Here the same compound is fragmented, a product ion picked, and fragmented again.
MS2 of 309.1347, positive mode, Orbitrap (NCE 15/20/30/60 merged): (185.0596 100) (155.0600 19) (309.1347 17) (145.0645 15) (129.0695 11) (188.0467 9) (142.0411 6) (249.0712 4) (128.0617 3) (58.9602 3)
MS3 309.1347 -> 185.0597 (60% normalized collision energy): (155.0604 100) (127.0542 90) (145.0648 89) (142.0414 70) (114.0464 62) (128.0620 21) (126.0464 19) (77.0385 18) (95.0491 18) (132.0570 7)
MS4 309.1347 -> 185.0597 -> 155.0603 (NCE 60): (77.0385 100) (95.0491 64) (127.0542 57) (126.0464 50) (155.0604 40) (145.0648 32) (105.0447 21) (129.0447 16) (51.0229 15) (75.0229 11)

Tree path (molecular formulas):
C17H17N4O2+ -(C5H8N4)-> C12H9O2+
1. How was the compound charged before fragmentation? [M+H]+
2. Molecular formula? C17H16N4O2
3. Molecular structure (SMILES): C1C(n2nccn2)CN1C(=O)c1cc2ccccc2cc1OC
